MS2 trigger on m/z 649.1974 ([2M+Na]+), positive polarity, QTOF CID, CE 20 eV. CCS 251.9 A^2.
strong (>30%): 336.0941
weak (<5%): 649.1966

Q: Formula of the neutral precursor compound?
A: C14H14F3N3O2
